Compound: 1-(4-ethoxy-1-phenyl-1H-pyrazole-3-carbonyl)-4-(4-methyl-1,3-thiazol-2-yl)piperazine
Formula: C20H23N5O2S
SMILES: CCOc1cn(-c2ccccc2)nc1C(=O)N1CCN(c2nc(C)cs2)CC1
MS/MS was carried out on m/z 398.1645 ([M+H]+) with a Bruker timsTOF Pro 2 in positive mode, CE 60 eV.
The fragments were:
#m/z	Relative intensity	annotation
187.050	100	C10H7N2O2+
197.071	53	C12H9N2O+
104.050	52
77.039	33	C6H5+
132.045	15
117.058	7
115.054	6
106.066	6
130.065	5
132.081	5
215.082	4	C12H11N2O2+
144.069	4	C9H8N2+
116.050	4
160.076	4
158.084	4	C10H10N2+
143.060	3	C9H7N2+
CCS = 191.6
